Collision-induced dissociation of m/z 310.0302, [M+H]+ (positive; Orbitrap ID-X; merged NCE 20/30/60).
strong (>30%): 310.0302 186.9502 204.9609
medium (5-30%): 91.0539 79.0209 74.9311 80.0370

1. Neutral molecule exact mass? 309.0225
2. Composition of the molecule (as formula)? C11H12BrN5O
3. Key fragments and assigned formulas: 186.9502 C5H4BrN2O+, 80.0370 C4H4N2+
4. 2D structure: Cc1cc(C)nc(NC(=O)c2nn(C)cc2Br)n1
